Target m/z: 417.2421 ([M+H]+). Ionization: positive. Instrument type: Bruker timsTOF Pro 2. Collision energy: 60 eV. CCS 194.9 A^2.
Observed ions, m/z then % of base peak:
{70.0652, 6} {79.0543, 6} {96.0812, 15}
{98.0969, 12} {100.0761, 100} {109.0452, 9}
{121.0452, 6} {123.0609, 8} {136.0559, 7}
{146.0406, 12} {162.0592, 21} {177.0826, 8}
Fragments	146.0406 C9H5FN+, 136.0559 C8H7FN+, 123.0609 C8H8F+, 121.0452 C8H6F+, 109.0452 C7H6F+, 100.0761 C5H10NO+, 98.0969 C6H12N+, 96.0812 C6H10N+
Formula	C21H29FN6O2
Rdbe	10
Groups	amide, tertiary amine, benzene ring, piperidine, morpholine, aryl fluoride
Smiles	Cc1nnnn1C(Cc1ccc(F)cc1)C(=O)N1CCC(CN2CCOCC2)CC1
